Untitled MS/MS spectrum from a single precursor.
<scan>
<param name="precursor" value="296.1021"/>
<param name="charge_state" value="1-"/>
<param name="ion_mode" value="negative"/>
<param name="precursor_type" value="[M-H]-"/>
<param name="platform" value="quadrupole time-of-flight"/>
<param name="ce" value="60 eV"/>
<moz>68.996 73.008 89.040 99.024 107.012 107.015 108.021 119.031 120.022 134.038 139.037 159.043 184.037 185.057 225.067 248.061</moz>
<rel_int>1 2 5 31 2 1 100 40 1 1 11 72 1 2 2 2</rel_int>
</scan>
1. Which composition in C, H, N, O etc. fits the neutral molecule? C14H14F3N3O
2. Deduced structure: CCn1nccc1NC(=O)c1ccc(C)c(C(F)(F)F)c1
3. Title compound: N-(1-ethyl-1H-pyrazol-5-yl)-4-methyl-3-(trifluoromethyl)benzamide
